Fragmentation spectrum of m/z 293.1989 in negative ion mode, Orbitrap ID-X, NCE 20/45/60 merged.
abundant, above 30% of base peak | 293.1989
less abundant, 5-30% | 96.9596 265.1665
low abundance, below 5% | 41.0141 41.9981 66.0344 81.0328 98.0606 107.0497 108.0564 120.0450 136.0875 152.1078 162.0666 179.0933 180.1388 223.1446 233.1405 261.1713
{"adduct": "[M-H]-", "formula": "C15H26N4O2", "groups": "amide, methoxy", "smiles": "CCC(CC)(CNC(=O)C1(Cc2cn[nH]n2)CCC1)OC"}
